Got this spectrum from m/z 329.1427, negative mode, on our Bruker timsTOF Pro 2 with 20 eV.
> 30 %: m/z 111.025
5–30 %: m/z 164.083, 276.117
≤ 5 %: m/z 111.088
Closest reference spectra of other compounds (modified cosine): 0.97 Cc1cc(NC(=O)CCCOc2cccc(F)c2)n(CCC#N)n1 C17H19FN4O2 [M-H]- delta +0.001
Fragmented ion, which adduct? [M-H]-
Candidate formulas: C19H23ClN2O (+0.3 ppm), C17H19FN4O2 (+2.3 ppm), C16H27ClN2OS (-10.0 ppm); 52 CHNOPSFCl formulas within 10 ppm
Write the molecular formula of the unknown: C17H19FN4O2
Annotated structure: C(C#N)Cn1nc(C)cc1NC(=O)CCCOc1ccccc1F
